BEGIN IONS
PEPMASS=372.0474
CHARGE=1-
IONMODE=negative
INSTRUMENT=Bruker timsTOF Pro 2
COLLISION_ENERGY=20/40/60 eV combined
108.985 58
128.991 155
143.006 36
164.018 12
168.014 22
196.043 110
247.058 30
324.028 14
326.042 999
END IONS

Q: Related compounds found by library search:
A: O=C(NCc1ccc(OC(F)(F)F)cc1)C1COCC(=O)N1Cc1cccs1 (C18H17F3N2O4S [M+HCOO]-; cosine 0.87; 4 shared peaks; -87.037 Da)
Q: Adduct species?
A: [M+HCOO]-
Q: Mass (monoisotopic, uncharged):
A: 327.0496
Q: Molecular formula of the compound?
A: C15H15ClFNO2S
Q: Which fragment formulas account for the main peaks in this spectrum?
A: 326.042 C15H14ClFNO2S-, 196.043 C9H10NO2S-, 143.006 C7H5ClF-, 128.991 C6H3ClF-, 108.985 C6H2Cl-
Q: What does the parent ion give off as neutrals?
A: CH2O2 (formic acid from the adduct) to 326.042
Q: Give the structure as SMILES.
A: Cc1ccc(NCc2ccc(Cl)c(F)c2)cc1S(C)(=O)=O
